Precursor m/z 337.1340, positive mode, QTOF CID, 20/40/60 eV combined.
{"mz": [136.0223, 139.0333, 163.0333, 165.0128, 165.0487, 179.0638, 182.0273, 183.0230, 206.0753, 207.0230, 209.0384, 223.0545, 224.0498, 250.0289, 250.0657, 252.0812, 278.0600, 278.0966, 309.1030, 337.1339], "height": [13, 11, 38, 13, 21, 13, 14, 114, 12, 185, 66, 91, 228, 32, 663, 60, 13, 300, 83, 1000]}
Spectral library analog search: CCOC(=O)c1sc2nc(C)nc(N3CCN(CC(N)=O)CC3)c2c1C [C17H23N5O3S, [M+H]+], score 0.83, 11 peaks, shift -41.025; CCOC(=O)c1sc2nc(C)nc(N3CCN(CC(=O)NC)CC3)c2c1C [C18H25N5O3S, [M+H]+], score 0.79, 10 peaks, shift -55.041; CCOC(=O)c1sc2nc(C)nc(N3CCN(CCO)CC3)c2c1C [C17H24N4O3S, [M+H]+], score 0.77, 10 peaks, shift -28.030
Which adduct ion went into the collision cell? [M+H]+
Elemental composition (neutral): C15H20N4O3S
Enter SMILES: CCOC(=O)c1sc2nc(C)nc(NC(C)CC(N)=O)c2c1C
